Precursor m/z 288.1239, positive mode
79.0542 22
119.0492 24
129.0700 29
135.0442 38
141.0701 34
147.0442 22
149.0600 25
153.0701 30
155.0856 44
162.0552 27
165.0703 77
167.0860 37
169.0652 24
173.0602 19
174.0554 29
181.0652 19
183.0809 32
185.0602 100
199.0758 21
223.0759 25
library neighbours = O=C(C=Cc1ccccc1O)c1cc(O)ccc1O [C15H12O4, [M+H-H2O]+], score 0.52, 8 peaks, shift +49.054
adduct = [M+H]+
candidate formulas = C11H20F3NO2S (-0.2 ppm), C13H18FNO5 (-1.0 ppm), C16H17NO4 (+3.0 ppm), C14H22FNS2 (-4.0 ppm); 13 CHNOPSFCl formulas within 5 ppm
formula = C16H17NO4
precursor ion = C16H18NO4+
fragments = 185.0602 C12H9O2+, 183.0809 C13H11O+, 174.0554 C10H8NO2+, 167.0860 C13H11+, 165.0703 C13H9+, 162.0552 C9H8NO2+, 153.0701 C12H9+, 135.0442 C8H7O2+
class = Benzazepines
smiles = OC1C=C2C3CN(Cc4cc5c(cc43)OCO5)C2CC1O
name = Hippagine
instrument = Orbitrap ID-X
collision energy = NCE 60%
